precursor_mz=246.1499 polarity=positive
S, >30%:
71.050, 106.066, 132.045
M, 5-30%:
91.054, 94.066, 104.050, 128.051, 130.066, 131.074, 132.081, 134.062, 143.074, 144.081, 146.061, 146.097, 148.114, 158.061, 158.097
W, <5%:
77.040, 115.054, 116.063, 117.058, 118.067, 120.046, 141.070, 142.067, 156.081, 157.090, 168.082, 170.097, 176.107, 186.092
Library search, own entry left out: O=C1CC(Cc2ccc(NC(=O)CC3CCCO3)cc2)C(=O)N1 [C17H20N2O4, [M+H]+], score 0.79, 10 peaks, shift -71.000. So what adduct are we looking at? [M+H]+. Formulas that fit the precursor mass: C12H20FNO3 (-0.4 ppm), C8H19N7S (+1.5 ppm), C15H19NO2 (+4.3 ppm), C12H23NO2S (-9.5 ppm), C10H19F4NO (+9.6 ppm); 6 CHNOPSFCl formulas within 10 ppm. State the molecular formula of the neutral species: C15H19NO2. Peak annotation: 146.061 C9H8NO+; 144.081 C10H10N+; 143.074 C10H9N+; 132.045 C8H6NO+; 130.066 C9H8N+; 106.066 C7H8N+; 91.054 C7H7+; 71.050 C4H7O+. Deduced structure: C=CCCc1ccccc1NC(=O)C1CCCO1. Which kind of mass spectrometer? Bruker timsTOF Pro 2. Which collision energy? 40 eV.
